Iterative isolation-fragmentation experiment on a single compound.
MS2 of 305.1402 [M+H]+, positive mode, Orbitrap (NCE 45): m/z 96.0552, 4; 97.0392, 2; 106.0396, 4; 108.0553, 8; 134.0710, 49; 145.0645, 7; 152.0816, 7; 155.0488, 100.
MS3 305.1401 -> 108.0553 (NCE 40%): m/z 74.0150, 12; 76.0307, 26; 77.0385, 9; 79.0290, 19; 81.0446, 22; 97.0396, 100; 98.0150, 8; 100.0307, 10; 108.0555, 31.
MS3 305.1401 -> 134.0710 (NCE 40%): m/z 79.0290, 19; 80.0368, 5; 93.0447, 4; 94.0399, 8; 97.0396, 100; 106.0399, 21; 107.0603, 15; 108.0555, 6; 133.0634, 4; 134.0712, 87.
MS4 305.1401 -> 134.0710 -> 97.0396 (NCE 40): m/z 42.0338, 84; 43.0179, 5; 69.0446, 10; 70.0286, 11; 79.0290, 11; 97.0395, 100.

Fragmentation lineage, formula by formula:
C18H17N4O+ -(C13H11NO)-> C5H6N3+
C18H17N4O+ -(C11H9NO)-> C7H8N3+
Q: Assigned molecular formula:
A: C18H16N4O
Q: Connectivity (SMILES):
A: O=C(c1cccc2ccccc12)N1CC(Nc2ncccn2)C1
